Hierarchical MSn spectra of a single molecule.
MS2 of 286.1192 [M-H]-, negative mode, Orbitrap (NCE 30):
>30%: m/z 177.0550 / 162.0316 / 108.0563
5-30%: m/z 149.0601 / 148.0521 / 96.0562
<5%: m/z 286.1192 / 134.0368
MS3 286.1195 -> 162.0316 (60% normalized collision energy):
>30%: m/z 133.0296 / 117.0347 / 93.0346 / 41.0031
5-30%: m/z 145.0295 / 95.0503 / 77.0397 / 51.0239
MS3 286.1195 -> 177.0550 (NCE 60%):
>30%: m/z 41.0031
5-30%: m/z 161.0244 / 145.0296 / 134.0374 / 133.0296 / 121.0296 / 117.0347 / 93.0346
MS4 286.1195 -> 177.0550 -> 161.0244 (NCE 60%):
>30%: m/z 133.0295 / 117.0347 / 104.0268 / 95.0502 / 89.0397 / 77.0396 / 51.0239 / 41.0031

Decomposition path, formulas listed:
C15H16N3O3- -(C5H7N3)-> C10H9O3- -(CH4)-> C9H5O3-
- Write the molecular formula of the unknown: C15H17N3O3
- Canonical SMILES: COc1ccc2c(c1)CC(C(=O)Nc1cc(C)[nH]n1)CO2
